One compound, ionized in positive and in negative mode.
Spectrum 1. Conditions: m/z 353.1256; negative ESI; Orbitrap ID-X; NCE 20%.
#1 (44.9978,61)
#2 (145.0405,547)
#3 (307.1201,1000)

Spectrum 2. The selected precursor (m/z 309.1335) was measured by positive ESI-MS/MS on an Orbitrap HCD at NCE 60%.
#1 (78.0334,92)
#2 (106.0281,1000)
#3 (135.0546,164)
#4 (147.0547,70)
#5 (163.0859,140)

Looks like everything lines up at 308.1274 from 353.1256 as [M+HCOO]-, 308.1262 from 309.1335 as [M+H]+ neutral.
Q: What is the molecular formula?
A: C17H16N4O2
Q: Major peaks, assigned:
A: from the [M+HCOO]- precursor, 307.1201 C17H15N4O2-; 145.0405 C8H5N2O-
Q: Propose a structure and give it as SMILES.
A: O=C(NCCCn1cnc2ccccc2c1=O)c1ccncc1
